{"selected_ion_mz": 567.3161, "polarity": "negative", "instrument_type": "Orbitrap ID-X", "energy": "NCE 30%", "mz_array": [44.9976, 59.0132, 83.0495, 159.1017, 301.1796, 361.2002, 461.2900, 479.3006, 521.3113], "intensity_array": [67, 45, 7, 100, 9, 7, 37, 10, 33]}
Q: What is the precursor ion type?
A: [M+HCOO]-
Q: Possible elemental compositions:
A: C23H47N4O7P (-0.6 ppm), C29H46O8 (-2.6 ppm), C28H44F2N4OS (-4.8 ppm); 75 CHNOPSFCl formulas within 5 ppm
Q: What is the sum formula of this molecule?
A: C29H46O8
Q: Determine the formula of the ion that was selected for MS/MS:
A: C30H47O10-
Q: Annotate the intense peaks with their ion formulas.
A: 159.1017 C8H15O3-; 59.0132 C2H3O2-; 44.9976 CHO2-
Q: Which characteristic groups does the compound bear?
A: ester; ketone; alcohol; steroid-type tetracycle
Q: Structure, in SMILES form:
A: CC(=O)OC1CC2C(=O)C=C3C(CCC4(C)C(C(C)(O)C(O)CCC(C)(C)O)CCC34O)C2(C)CC1O
Q: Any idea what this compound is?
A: 3-O-Acetyl-20-hydroxyecdysone
